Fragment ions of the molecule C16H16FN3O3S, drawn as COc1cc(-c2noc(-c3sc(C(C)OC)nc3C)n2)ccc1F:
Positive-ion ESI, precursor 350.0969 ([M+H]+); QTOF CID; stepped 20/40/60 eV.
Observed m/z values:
<pre>
> 70.996 3
> 84.004 11
> 124.022 5
> 125.030 19
> 152.017 11
> 153.025 21
> 275.061 5
> 318.073 100
</pre>
